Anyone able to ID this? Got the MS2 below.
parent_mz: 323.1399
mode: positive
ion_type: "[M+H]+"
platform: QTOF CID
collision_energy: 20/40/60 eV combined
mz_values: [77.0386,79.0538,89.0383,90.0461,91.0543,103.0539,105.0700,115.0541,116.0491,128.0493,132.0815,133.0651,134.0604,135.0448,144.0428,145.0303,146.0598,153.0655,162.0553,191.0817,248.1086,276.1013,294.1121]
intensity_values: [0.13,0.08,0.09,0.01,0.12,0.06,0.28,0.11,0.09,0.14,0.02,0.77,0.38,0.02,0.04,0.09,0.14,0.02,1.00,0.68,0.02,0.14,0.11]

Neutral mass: 322.1317
Propose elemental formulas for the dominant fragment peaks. 191.0817 C10H11N2O2+; 162.0553 C9H8NO2+; 134.0604 C8H8NO+; 133.0651 C9H9O+; 105.0700 C8H9+
Diagnostic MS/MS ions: 91.0543 = benzyl/tropylium; 77.0386 = phenyl
MolecularFormula: C19H18N2O3
Compound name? N-[(1S,2S)-2-hydroxy-2,3-dihydro-1H-inden-1-yl]-1-oxo-1,2,3,4-tetrahydroisoquinoline-4-carboxamide
Structural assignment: O=C1NCC(C(=O)NC2c3ccccc3CC2O)c2ccccc21
